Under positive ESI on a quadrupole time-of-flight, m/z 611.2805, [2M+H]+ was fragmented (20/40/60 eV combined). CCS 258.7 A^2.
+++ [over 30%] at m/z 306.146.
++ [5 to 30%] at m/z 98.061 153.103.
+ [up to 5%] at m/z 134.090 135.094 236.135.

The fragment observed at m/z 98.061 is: C5H8NO+. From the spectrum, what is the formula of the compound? C15H19N3O4. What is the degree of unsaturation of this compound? 8. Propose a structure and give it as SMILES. Cc1ccc(N2CCN(C(=O)C3CCC(=O)N3C)CC2=O)o1. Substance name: 4-(1-methyl-5-oxopyrrolidine-2-carbonyl)-1-(5-methylfuran-2-yl)piperazin-2-one.
